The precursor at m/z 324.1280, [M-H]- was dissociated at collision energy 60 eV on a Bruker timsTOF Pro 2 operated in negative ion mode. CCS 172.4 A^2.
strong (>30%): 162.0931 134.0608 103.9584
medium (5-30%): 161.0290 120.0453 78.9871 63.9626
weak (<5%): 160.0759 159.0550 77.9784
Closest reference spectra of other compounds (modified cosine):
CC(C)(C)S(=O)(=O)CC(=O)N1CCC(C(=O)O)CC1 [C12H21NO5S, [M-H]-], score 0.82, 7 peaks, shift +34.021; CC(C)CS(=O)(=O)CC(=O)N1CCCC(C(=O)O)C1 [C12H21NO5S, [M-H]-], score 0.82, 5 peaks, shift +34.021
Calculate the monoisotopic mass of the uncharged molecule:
325.1348
Formulas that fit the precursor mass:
C16H23NO4S (+1.5 ppm), C13H21F2NO6 (+4.9 ppm), C20H15N5 (+7.8 ppm), C16H24ClN3S (-8.2 ppm), C11H21F2N5O2S (-9.6 ppm); 38 CHNOPSFCl formulas within 10 ppm
Formula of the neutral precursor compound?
C16H23NO4S
Peak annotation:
162.0931 C10H12NO-; 134.0608 C8H8NO-; 103.9584 C2O3S-
Does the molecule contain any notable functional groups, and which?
amide, sulfone, phenol, benzene ring
Known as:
1-(8-hydroxy-4-methyl-1,2,3,4-tetrahydroquinolin-1-yl)-2-(2-methylpropanesulfonyl)ethan-1-one
SMILES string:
CC(C)CS(=O)(=O)CC(=O)N1CCC(C)c2cccc(O)c21
